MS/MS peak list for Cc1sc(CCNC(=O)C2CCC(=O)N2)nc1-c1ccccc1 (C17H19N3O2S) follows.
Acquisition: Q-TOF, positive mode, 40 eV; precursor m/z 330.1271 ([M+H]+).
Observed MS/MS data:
[84.044,2] [C4H6NO+]
[115.055,2]
[134.019,4]
[149.042,8]
[190.069,9] [C11H12NS+]
[202.069,100] [C12H12NS+]
[204.065,5]
CCS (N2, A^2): 181.9
